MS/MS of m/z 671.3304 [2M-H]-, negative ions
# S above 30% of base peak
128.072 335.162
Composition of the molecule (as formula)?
C17H24N2O5
What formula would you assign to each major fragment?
335.162 C17H23N2O5-, 128.072 C6H10NO2-
Deduced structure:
c1(OC)ccc(CCNC(=O)N2CCCC(C(=O)O)C2)c(OC)c1
What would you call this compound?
1-{[2-(2,4-dimethoxyphenyl)ethyl]carbamoyl}piperidine-3-carboxylic acid
MS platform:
Bruker timsTOF Pro 2
Energy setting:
stepped 20/40/60 eV
Collision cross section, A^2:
248.1
